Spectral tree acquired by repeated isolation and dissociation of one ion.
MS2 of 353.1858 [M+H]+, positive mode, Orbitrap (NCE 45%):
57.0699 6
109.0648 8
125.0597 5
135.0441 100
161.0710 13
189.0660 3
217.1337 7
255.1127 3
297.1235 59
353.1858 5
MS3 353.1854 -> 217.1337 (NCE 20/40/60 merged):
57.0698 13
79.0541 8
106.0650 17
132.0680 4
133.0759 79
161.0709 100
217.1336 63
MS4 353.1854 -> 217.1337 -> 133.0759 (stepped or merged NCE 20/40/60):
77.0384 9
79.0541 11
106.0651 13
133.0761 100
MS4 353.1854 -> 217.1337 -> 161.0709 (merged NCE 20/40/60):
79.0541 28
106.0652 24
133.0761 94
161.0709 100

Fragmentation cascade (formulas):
C21H25N2O3+ -(C8H8O2)-> C13H17N2O+ -(C5H8O)-> C8H9N2+
C21H25N2O3+ -(C8H8O2)-> C13H17N2O+ -(C4H8)-> C9H9N2O+
formula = C21H24N2O3
smiles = COc1cccc(C(=O)Nc2ccc3c(c2)CCC(=O)N3CC(C)C)c1
